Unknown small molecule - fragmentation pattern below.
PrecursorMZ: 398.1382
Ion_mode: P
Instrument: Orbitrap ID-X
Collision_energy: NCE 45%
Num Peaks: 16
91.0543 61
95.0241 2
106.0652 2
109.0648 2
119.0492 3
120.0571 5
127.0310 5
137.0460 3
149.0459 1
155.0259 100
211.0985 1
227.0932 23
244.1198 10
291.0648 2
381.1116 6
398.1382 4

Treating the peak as [M+H]+ leaves a neutral of 398.1382 - 1.0073 = 397.1309 Da.
Accurate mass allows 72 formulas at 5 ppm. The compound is C20H20ClN5O2 (+0.9 ppm, 13 rings plus double bonds).
Proposed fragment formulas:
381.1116 C20H18ClN4O2+, loss of ammonia (H3N)
244.1198 C12H14N5O+, loss of C8H7ClO
227.0932 C12H11N4O+, loss of C8H10ClNO
155.0259 C8H8ClO+, loss of C12H13N5O
127.0310 C7H8Cl+, loss of C13H13N5O2
119.0492 C8H7O+, loss of C12H14ClN5O
91.0543 C7H7+, loss of C13H14ClN5O2; benzyl/tropylium
The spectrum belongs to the C20H20ClN5O2 compound NC(=O)c1cnc(NCCc2ccc(O)c(Cl)c2)nc1NCc1ccccc1.
